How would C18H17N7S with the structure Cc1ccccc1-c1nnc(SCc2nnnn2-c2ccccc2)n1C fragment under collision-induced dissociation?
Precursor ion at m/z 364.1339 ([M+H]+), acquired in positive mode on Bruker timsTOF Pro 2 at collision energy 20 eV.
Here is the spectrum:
abundant [over 30%] at m/z 131.0611	145.0770	206.0753 [C10H12N3S+]	364.1351 [C18H18N7S+].
less abundant [5 to 30%] at m/z 218.0757 [C11H12N3S+]	245.0866.
low abundance [up to 5%] at m/z 118.0658	174.1038 [C10H12N3+].
